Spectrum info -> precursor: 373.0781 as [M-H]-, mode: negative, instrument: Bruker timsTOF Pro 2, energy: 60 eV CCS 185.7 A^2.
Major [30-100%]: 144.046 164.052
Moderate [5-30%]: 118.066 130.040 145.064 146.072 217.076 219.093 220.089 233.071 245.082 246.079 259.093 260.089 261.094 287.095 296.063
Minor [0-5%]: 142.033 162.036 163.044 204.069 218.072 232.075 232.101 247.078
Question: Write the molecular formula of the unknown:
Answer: C17H15FN4O3S
Question: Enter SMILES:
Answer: Cc1cc2cn[nH]c2cc1NS(=O)(=O)c1cc2c(cc1F)NC(=O)CC2
Question: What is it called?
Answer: 7-fluoro-N-(5-methyl-1H-indazol-6-yl)-2-oxo-1,2,3,4-tetrahydroquinoline-6-sulfonamide
